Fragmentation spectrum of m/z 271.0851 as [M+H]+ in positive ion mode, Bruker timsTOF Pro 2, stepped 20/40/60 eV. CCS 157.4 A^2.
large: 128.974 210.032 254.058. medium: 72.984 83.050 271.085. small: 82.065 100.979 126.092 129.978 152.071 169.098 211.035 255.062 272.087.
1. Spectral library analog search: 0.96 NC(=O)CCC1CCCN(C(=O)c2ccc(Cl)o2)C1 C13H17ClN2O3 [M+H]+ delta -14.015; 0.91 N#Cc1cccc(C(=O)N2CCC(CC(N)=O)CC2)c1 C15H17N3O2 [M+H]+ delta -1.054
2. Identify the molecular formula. C12H15ClN2O3
3. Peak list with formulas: 254.058 C12H13ClNO3+, 210.032 C10H9ClNO2+, 169.098 C8H13N2O2+, 128.974 C5H2ClO2+, 126.092 C7H12NO+, 100.979 C4H2ClO+, 83.050 C5H7O+, 72.984 C3H2Cl+
4. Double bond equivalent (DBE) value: 6
5. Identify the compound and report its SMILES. NC(=O)CC1CCN(C(=O)c2ccc(Cl)o2)CC1
